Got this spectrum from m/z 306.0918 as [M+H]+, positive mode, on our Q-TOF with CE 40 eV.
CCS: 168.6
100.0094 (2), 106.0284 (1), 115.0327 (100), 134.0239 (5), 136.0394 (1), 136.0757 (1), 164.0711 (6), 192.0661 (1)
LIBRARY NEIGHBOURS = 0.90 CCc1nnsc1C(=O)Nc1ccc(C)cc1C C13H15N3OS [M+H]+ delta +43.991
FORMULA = C14H15N3O3S
RDBE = 9
SMILES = CCc1nnsc1C(=O)Nc1ccc2c(c1)OCCCO2
